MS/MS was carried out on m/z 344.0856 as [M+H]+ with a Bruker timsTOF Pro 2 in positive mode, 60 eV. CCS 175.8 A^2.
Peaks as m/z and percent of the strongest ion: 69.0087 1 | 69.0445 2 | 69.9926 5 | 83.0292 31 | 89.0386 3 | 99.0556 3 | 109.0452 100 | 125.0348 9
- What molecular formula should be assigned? C14H12F3N3O4
- Please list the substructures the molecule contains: amide; benzene ring; trifluoromethyl
- Can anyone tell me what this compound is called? N-(5-methyl-1,2-oxazol-3-yl)-N'-{[2-(trifluoromethoxy)phenyl]methyl}ethanediamide
- Tentative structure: O(c1ccccc1CNC(=O)C(=O)Nc1cc(C)on1)C(F)(F)F
